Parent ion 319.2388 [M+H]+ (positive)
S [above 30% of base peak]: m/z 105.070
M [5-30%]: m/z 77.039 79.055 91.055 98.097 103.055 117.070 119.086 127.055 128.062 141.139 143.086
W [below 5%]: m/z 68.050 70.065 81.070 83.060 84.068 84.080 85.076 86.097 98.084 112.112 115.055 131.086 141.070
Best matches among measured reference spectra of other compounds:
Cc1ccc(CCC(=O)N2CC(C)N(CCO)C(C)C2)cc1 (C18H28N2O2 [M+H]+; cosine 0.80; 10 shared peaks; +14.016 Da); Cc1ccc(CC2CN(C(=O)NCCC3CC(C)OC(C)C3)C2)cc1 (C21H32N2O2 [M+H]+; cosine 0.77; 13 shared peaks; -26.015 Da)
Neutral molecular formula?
C19H30N2O2
Elemental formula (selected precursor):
C19H31N2O2+
Main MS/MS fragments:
128.062 C10H8+; 119.086 C9H11+; 105.070 C8H9+; 79.055 C6H7+; 77.039 C6H5+
Calc. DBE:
6
SMILES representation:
Cc1ccc(CCCC(=O)N2CCN(CC(C)(C)O)CC2)cc1
Structure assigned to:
1-[4-(2-hydroxy-2-methylpropyl)piperazin-1-yl]-4-(4-methylphenyl)butan-1-one
Instrument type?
Bruker timsTOF Pro 2
CE:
60 eV
Collision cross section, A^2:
176.3
